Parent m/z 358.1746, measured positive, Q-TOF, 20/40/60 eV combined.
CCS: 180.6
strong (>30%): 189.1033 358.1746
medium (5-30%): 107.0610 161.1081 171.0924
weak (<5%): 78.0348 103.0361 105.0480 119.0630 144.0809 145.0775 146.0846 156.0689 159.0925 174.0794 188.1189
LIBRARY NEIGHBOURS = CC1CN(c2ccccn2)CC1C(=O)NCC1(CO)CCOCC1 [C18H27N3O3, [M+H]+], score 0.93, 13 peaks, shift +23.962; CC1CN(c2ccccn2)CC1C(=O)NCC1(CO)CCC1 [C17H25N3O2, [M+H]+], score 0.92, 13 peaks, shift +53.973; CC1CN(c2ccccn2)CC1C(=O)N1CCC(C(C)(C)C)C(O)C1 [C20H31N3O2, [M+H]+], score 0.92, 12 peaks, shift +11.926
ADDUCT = [M+H]+
NEUTRAL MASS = 357.1664
FORMULA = C17H22F3N3O2
FRAGMENTS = 144.0809 C10H10N+, 103.0361 C5H5F2+
SMILES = CC1CN(c2ccccn2)CC1C(=O)NC1(C(F)(F)F)CCOCC1
NAME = (3S,4S)-4-methyl-1-(pyridin-2-yl)-N-[4-(trifluoromethyl)oxan-4-yl]pyrrolidine-3-carboxamide
